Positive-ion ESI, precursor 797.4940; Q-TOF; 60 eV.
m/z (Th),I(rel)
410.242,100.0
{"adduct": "[2M+Na]+", "formula": "C22H33N3O3", "fragments": "410.242 C22H33N3NaO3+"}
